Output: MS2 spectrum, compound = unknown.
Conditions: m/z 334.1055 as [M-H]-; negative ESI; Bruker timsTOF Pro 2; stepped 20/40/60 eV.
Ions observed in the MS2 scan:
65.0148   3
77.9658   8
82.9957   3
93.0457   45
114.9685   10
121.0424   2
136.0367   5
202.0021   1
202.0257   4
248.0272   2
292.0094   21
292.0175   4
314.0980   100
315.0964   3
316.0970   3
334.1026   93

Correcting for [M-H]-, the parent compound comes out at 334.1055 + 1.0073 = 335.1128 Da.
68 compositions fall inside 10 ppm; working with C13H19F2N3O3S (+3.8 ppm; RDBE 5).
Identify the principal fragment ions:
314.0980 C13H17FN3O3S-, loss of hydrogen fluoride (FH)
202.0257 C7H6F2N3S-, loss of C6H12O3
93.0457 C5H5N2-, loss of C8H13F2NO3S
77.9658 NO2S-, loss of C13H18F2N2O
65.0148 C3HN2-, loss of C10H17F2NO3S
Which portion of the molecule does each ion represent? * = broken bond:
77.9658 *NS(*)(=O)=O
Output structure O=S(=O)(NCC1CCCCC1(F)F)c1cnn2c1OCCC2, formula C13H19F2N3O3S.
